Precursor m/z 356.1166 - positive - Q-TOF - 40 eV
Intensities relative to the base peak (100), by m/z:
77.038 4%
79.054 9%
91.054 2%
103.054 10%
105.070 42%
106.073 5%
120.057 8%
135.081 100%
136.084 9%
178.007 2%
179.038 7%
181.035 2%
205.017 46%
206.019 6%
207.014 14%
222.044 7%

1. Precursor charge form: [M+H]+
2. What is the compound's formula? C19H18ClN3O2
3. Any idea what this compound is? 3-(4-chlorophenyl)-N-[1-(3-methoxyphenyl)ethyl]-1H-pyrazole-4-carboxamide
4. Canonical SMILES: C(C)(NC(=O)c1c[nH]nc1-c1ccc(Cl)cc1)c1cccc(OC)c1
